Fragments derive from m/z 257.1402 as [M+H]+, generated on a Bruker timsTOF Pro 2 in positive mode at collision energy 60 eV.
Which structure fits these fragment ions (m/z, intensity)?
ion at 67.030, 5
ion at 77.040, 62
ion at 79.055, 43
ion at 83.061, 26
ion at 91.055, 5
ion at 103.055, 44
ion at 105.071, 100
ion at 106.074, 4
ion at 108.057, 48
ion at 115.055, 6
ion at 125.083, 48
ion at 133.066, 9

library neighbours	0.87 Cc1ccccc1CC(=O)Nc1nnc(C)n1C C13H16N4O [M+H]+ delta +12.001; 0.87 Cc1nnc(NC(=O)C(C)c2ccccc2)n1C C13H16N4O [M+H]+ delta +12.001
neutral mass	256.1324
formula	C14H16N4O
diagnostic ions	91.055 = benzyl/tropylium, 77.040 = phenyl
groups	benzene ring, pyrimidine
smiles	Cc1cc(NC2CCOc3ccccc32)nc(N)n1
